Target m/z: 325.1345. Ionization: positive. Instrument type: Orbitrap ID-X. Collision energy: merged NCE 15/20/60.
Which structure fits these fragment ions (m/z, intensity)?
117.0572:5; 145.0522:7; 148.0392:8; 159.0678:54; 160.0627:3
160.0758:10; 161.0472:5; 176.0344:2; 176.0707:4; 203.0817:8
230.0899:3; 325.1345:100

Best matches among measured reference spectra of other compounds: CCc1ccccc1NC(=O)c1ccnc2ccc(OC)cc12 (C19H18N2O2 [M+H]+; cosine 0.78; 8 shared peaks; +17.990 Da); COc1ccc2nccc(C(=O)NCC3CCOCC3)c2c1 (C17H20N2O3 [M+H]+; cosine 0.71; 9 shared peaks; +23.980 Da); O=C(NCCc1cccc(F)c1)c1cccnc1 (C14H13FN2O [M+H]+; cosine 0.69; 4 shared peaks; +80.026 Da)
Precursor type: [M+H]+
What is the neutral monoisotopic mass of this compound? 324.1274
MolecularFormula: C19H17FN2O2
What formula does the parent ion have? C19H18FN2O2+
What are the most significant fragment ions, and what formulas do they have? 203.0817 C11H11N2O2+, 160.0758 C10H10NO+, 159.0678 C10H9NO+
Substructure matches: amide; methoxy; benzene ring; pyridine; aryl fluoride
Deduced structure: COc1ccc2nccc(C(=O)NCCc3ccc(F)cc3)c2c1
